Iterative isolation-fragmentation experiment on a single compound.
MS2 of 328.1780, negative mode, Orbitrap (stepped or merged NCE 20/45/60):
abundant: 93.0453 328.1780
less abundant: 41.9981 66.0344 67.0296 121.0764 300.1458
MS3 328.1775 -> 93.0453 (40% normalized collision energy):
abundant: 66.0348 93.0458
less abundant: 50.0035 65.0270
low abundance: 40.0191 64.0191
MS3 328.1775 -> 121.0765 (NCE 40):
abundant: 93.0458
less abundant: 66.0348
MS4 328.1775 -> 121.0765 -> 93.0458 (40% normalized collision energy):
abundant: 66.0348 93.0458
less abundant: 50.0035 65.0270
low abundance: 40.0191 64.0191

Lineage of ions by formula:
C17H22N5O2- -(C12H17N3O2)-> C5H5N2-
C17H22N5O2- -(C10H13N3O2)-> C7H9N2- -(C2H4)-> C5H5N2-
Adduct	[M-H]-
Formula	C17H23N5O2
Smiles	O=C(NC1CC(Cn2cccn2)CC1O)c1[nH]ncc1C1CCC1
